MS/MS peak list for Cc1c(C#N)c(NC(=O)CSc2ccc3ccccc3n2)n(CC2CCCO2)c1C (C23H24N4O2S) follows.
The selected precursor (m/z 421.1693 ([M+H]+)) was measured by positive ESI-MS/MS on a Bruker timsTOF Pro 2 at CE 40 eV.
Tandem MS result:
m/e, Relative intensity, assignment
128.050, 7, C9H6N+
147.092, 4, C9H11N2+
174.038, 100, C10H8NS+
176.083, 14, C9H10N3O+
200.119, 6, C12H14N3+
202.033, 81, C11H8NOS+
215.118, 11, C13H15N2O+
216.116, 4, 
217.131, 4, 
218.130, 26, C12H16N3O+
220.146, 19, C12H18N3O+
232.145, 7, C13H18N3O+
260.140, 44, C14H18N3O2+
319.078, 7, 
389.120, 4, C22H19N3O2S+
404.146, 17, C23H22N3O2S+
